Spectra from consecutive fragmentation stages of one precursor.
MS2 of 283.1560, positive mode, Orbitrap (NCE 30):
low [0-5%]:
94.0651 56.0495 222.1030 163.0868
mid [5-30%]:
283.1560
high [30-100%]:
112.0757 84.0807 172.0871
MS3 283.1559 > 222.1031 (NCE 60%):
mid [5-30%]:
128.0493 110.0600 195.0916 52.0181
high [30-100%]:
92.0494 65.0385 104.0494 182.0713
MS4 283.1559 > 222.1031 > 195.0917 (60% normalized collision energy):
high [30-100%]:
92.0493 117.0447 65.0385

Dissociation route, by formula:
C16H19N4O+ -(C2H7NO)-> C14H12N3+ -(CHN)-> C13H11N2+
Adduct	[M+H]+
Formula	C16H18N4O
Smiles	O=C(Nc1cnc(-c2ccccc2)nc1)C1CCNCC1
